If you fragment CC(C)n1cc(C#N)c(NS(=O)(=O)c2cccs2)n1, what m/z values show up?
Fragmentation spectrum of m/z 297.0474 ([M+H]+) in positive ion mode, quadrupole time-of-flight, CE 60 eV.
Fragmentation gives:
strong (>30%): 82.995 84.003 85.011 98.990 107.036 108.043 130.963 135.001 145.052
medium (5-30%): 70.995 102.967 146.957
Collision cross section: 164.1
